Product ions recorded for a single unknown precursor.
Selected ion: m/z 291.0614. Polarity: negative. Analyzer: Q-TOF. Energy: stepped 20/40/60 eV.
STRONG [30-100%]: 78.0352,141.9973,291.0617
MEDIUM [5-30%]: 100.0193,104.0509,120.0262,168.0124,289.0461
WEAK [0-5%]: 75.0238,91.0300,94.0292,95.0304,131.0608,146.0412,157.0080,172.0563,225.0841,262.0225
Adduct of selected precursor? [M-H]-
State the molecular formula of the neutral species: C14H13FN2O2S
Canonical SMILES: O=S(=O)(NC1(c2cccc(F)c2)CC1)c1cccnc1
